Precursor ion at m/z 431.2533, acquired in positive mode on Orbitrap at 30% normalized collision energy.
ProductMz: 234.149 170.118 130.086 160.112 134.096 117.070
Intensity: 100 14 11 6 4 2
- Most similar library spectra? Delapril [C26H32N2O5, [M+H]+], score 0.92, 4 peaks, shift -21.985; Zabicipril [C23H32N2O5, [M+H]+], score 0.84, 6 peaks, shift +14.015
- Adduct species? [M+H]+
- Which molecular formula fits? C24H34N2O5
- Write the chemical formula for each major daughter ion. 234.149 C14H20NO2+, 170.118 C9H16NO2+, 130.086 C6H12NO2+
- In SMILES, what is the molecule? CCOC(=O)C(CCc1ccccc1)NC(C)C(=O)N1C(C(=O)O)CC2CCCCC21
- What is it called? trandolapril
